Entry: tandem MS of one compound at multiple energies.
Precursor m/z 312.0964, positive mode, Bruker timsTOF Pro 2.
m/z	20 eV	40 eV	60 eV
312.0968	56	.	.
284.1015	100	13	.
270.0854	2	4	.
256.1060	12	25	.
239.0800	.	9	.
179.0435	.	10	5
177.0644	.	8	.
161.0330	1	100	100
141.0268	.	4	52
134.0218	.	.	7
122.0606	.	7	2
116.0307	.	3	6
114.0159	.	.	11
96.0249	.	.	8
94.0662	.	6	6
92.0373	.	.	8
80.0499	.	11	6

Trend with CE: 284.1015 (C13H13F3N3O+) dominant early, 161.0330 (C6H4F3N2+) dominant late.
1. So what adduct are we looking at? [M+H-NH3]+
2. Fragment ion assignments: 284.1015 C13H13F3N3O+, 256.1060 C12H13F3N3+, 161.0330 C6H4F3N2+, 80.0499 C5H6N+
3. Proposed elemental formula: C14H15F3N4O2
4. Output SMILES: C1CCC2CC2(C(N)=O)N1C(=O)c1nc(C)cc(C(F)(F)F)n1
5. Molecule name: rac-(1R,6S)-2-[4-methyl-6-(trifluoromethyl)pyrimidine-2-carbonyl]-2-azabicyclo[4.1.0]heptane-1-carboxamide
